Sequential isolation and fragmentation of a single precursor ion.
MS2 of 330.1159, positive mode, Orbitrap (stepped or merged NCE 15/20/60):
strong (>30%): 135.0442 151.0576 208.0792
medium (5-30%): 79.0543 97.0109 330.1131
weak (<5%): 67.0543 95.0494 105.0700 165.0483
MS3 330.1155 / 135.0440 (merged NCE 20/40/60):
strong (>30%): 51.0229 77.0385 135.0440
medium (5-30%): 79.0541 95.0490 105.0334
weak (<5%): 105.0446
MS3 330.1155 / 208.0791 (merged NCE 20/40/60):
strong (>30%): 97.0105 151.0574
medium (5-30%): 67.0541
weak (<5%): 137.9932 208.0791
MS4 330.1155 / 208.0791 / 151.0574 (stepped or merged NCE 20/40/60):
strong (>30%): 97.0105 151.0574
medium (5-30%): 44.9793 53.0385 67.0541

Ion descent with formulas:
C18H20NO3S+, minus C10H13NOS gives C8H7O2+
adduct	[M+H]+
formula	C18H19NO3S
smiles	COC(=O)c1ccc(C(=O)N(CCc2cccs2)C2CC2)cc1
